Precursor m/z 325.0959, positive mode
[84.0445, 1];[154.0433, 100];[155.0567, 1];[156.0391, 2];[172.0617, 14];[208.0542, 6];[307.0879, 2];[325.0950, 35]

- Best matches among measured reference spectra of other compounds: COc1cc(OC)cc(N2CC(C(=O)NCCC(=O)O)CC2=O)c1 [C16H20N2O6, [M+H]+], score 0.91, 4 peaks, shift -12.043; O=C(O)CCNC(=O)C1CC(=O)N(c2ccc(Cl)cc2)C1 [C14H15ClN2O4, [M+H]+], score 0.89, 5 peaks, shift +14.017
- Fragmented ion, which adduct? [M+H]+
- Assigned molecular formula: C15H17ClN2O4
- Peak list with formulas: 208.0542 C11H11ClNO+; 172.0617 C7H10NO4+; 154.0433 C8H9ClN+
- Substructures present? carboxylic acid; amide; lactam; benzene ring; aryl chloride
- Putative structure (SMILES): Cc1ccc(Cl)cc1N1CC(C(=O)NCCC(=O)O)CC1=O
- MS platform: Bruker timsTOF Pro 2
- CE: 20 eV
- CCS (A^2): 177.3
